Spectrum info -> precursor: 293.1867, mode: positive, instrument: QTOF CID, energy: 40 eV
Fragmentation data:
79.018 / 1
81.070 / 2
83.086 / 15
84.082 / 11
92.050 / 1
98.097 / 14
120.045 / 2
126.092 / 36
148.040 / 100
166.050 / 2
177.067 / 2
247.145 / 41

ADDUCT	[M+H]+
FRAGMENTS	247.145 C14H19N2O2+, 148.040 C8H6NO2+, 126.092 C7H12NO+, 98.097 C6H12N+, 83.086 C6H11+
FORMULA	C16H24N2O3
SMILES	CCOC(=O)c1[nH]c(C)c(C(=O)N2CCCC(C)C2)c1C
